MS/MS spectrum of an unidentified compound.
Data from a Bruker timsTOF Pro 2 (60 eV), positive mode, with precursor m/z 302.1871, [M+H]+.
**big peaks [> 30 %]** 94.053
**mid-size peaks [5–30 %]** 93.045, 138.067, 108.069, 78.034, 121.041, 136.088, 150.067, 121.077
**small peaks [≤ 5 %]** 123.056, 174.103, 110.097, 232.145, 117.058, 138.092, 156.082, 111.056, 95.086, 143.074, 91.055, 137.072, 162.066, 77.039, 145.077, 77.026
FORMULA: C17H23N3O2
SMILES: CC(C)C(=O)Nc1cc(C(=O)N2CCCC2C2CC2)ccn1
NAME: N-[4-(2-cyclopropylpyrrolidine-1-carbonyl)pyridin-2-yl]-2-methylpropanamide
